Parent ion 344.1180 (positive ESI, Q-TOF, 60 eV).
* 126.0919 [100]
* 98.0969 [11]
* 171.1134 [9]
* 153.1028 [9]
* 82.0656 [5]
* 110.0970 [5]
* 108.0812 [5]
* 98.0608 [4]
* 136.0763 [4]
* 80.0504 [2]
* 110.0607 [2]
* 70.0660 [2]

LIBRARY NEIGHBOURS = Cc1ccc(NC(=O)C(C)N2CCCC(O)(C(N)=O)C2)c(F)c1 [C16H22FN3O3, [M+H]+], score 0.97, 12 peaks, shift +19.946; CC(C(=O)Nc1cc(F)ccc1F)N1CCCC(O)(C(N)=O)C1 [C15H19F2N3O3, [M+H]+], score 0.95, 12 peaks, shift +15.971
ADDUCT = [M+H]+
FORMULA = C15H19ClFN3O3
PRECURSOR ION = C15H20ClFN3O3+
GROUPS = amide, alcohol, tertiary amine, benzene ring, piperidine, aryl fluoride, aryl chloride
SMILES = CC(C(=O)Nc1cc(Cl)ccc1F)N1CCCC(O)(C(N)=O)C1
